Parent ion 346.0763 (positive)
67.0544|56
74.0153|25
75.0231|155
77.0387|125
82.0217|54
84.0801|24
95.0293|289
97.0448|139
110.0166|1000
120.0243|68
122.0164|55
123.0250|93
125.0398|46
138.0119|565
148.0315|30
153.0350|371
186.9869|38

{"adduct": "[M+H]+", "neutral_mass": "345.0682", "formula": "C14H16FNO6S", "fragments": "153.0350 C8H6FO2+, 138.0119 C7H3FO2+, 110.0166 C6H3FO+", "groups": "carboxylic acid, ester, methoxy, sulfonamide, benzene ring, pyrrolidine, aryl fluoride", "smiles": "COC(=O)c1c(F)cccc1S(=O)(=O)N1CCCC1(C)C(=O)O", "name": "1-[3-fluoro-2-(methoxycarbonyl)benzenesulfonyl]-2-methylpyrrolidine-2-carboxylic acid", "instrument": "Bruker timsTOF Pro 2", "collision_energy": "60 eV", "ccs": "164.4"}
